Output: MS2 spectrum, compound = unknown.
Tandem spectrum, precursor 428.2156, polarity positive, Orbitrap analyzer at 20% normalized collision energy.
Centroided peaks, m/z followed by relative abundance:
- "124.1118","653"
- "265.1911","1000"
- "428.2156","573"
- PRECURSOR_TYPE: [M+H]+
- From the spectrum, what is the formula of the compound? C21H28F3N3O3
- Present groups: amide; tertiary amine; pyridine; piperidine; trifluoromethyl
- SMILES: O=C(C1CCCO1)N1CCC(N2CCC(Oc3ccc(C(F)(F)F)cn3)CC2)CC1
